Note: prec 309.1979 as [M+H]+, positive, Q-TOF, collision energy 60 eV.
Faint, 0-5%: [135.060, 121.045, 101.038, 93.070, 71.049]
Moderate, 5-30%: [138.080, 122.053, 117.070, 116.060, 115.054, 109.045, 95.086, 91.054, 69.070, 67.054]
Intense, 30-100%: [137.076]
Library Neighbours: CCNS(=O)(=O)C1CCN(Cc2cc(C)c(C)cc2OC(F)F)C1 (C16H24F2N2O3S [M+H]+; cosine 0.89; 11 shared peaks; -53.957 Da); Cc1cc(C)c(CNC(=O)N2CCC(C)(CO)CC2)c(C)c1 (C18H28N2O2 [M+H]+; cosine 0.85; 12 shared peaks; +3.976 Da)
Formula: C17H25FN2O2
Diagnostic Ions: 109.045 = fluorobenzyl; 91.054 = benzyl/tropylium
Smiles: Cc1cc(CNC(=O)NC(C)C2CCOCC2)cc(C)c1F
